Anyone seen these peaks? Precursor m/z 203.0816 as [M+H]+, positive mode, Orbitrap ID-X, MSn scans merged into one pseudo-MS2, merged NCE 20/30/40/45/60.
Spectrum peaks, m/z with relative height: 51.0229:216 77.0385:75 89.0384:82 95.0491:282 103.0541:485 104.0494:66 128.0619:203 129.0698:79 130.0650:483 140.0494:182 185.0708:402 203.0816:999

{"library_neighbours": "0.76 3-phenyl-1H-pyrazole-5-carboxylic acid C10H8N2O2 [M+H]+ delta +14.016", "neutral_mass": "202.0742", "candidate_formulas": "C11H10N2O2 (+0.5 ppm), C8H14ClF3 (+3.5 ppm), C6H13F3N2S (-4.1 ppm); 4 CHNOPSFCl formulas within 5 ppm", "formula": "C11H10N2O2", "diagnostic_ions": "77.0385 = phenyl", "name": "4-methyl-3-phenyl-1H-pyrazole-5-carboxylic acid", "smiles": "Cc1c(-c2ccccc2)n[nH]c1C(=O)O"}
